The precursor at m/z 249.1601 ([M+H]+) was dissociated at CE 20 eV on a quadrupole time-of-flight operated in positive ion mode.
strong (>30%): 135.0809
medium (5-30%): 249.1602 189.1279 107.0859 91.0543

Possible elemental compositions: C7H20N8S (-1.4 ppm), C14H20N2O2 (+1.4 ppm), C13H25ClO2 (-6.0 ppm); 7 CHNOPSFCl formulas within 10 ppm
State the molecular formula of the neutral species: C14H20N2O2
Structure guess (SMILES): C=C(C)CNC(=O)NCc1ccccc1OCC
